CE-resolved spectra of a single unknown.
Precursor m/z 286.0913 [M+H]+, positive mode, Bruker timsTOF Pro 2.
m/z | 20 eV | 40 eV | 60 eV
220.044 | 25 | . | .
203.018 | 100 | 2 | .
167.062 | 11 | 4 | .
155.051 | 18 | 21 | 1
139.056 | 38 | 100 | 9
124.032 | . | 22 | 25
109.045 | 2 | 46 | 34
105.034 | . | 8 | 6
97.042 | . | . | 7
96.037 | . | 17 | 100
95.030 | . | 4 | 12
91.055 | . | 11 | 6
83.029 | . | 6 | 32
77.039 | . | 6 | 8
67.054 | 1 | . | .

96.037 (C6H5F+) becomes the base peak at high energy, while 203.018 (C8H8FO3S+) holds that role at low energy.
What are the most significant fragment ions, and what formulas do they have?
220.044 C8H11FNO3S+, 203.018 C8H8FO3S+, 139.056 C8H8FO+, 124.032 C7H5FO+, 109.045 C7H6F+, 96.037 C6H5F+, 95.030 C6H4F+, 91.055 C7H7+
Molecular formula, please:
C13H16FNO3S
Propose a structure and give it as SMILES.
COc1ccc(S(=O)(=O)NC2CC=CC2)c(C)c1F
